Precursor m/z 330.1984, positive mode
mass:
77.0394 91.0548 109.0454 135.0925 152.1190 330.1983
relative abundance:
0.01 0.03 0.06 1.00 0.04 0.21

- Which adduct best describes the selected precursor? [M+H]+
- Which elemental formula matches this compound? C19H24FN3O
- Key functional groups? amide; benzene ring; pyrazole; aryl fluoride
- Write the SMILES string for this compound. CC(CC(=O)NCc1cc2n(n1)CCCC2)Cc1cccc(F)c1
- What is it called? 4-(3-fluorophenyl)-3-methyl-N-({4H,5H,6H,7H-pyrazolo[1,5-a]pyridin-2-yl}methyl)butanamide
- Which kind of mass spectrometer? Bruker timsTOF Pro 2
- Which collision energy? 20/40/60 eV combined
- Collision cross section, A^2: 172.0
